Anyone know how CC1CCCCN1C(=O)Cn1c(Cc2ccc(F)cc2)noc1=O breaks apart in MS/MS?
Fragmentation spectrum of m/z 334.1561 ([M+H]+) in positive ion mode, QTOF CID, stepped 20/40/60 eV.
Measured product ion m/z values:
Ion m/z	Abund
334.1565	999
290.1676	56
252.0786	195
235.0523	207
207.0574	123
191.0627	249
163.0677	592
135.0491	656
124.0567	75
109.0458	655
100.1128	104
83.0298	43
Ion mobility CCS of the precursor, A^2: 170.4
